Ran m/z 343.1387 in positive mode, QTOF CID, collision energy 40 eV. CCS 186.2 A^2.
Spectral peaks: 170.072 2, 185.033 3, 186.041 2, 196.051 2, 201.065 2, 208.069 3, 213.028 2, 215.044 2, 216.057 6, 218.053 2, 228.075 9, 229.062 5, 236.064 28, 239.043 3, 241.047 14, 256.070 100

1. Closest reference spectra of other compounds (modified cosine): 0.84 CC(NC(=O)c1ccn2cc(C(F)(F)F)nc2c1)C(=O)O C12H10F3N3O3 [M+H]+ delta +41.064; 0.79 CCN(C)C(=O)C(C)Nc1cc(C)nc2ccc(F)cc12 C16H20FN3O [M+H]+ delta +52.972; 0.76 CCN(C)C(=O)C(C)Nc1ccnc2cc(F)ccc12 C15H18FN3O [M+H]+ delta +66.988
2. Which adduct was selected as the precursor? [M+H]+
3. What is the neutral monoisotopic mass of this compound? 342.1304
4. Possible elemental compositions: C8H17F3N10S (+1.1 ppm), C15H17F3N4O2 (+3.1 ppm), C15H25F3OS2 (+4.5 ppm), C12H21F3N4O2S (-6.7 ppm), C10H15F5N8 (-7.5 ppm); 67 CHNOPSFCl formulas within 10 ppm
5. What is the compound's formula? C15H17F3N4O2
6. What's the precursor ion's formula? C15H18F3N4O2+
7. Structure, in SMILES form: CC(C)NC(=O)C(C)NC(=O)c1ccc2nc(C(F)(F)F)cn2c1
